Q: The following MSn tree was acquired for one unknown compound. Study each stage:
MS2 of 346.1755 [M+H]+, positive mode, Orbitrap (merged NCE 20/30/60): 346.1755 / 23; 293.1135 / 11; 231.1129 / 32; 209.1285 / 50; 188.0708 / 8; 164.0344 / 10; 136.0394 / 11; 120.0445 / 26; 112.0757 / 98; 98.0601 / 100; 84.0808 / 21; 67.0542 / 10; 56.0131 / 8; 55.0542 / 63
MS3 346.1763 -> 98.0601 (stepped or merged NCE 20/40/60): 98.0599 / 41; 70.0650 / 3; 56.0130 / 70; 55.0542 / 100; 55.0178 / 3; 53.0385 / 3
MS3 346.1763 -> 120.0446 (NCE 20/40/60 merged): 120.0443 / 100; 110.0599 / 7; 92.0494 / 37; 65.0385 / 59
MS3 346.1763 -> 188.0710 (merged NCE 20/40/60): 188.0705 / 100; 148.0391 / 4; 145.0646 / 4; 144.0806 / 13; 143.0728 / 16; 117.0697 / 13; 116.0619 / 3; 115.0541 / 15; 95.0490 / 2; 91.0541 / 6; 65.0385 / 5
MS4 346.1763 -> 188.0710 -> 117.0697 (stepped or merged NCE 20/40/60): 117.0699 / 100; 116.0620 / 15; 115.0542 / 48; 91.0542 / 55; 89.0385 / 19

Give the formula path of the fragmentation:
C18H24N3O4+ -(C13H16N2O3)-> C5H8NO+
C18H24N3O4+ -(C11H18N2O3)-> C7H6NO+
C18H24N3O4+ -(C7H14N2O2)-> C11H10NO2+
- Determine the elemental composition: C18H23N3O4
- Can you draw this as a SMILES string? O=C(O)c1ccc(NC(=O)C2CCN(C(=O)N3CCCC3)CC2)cc1
